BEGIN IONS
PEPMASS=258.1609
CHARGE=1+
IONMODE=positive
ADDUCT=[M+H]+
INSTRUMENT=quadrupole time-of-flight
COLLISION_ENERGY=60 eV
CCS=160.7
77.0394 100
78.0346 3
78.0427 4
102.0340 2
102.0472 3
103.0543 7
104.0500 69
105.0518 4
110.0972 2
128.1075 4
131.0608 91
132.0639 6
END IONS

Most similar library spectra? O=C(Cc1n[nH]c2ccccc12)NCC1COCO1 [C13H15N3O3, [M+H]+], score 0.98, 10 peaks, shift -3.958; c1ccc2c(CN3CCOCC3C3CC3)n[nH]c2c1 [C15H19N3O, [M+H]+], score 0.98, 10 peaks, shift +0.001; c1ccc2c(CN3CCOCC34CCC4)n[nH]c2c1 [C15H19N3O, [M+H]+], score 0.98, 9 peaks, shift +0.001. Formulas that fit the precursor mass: C7H21ClFN7 (+2.0 ppm), C15H19N3O (+3.2 ppm), C13H24NO2P (-3.3 ppm), C10H19F4N3 (+8.2 ppm); 9 CHNOPSFCl formulas within 10 ppm. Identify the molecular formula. C15H19N3O. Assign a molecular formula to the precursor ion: C15H20N3O+. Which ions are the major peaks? 131.0608 C8H7N2+; 128.1075 C7H14NO+; 77.0394 C6H5+. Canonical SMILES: c1ccc2c(CN3CCCC4COCC43)n[nH]c2c1.
